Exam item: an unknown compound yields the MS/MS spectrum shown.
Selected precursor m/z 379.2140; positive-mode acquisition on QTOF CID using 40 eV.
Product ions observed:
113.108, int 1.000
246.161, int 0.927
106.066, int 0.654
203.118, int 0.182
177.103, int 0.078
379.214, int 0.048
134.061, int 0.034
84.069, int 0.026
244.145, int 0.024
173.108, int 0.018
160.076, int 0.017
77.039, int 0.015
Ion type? [M+H]+
Which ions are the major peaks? 246.161 C14H20N3O+; 113.108 C6H13N2+; 106.066 C7H8N+
Assigned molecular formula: C22H26N4O2
What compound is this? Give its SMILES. O=C(CCc1ccncc1)N1CCN(C2CCN(c3ccccc3)C2=O)CC1
